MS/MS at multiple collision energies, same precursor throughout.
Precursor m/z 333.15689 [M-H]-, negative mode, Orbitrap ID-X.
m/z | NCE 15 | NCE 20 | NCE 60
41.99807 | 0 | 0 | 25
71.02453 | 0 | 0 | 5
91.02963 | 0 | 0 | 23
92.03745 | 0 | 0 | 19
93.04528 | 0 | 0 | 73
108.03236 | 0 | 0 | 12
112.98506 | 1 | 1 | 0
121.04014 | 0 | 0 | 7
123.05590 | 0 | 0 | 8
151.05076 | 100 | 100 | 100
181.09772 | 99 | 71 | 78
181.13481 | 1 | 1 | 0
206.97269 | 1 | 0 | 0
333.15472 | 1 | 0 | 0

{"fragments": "181.09772 C9H13N2O2-; 151.05076 C7H7N2O2-; 108.03236 C5H4N2O-; 93.04528 C5H5N2-; 92.03745 C5H4N2-; 91.02963 C5H3N2-; 41.99807 CNO-", "formula": "C16H22N4O4", "smiles": "COC(=O)c1cccc(NC(=O)CNC2(C(N)=O)CCCCC2)n1"}
